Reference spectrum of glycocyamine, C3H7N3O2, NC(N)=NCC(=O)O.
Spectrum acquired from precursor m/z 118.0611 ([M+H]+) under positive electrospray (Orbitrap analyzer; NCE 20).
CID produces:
major [>30%] at m/z 72.0552 [C2H6N3+]	73.0392 [C2H5N2O+]	76.0389	101.0341 [C3H5N2O2+]	118.0607 [C3H8N3O2+].
moderate [5-30%] at m/z 43.0289 [CH3N2+]	55.0288 [C2H3N2+].
minor [<5%] at m/z 100.0501 [C3H6N3O+].
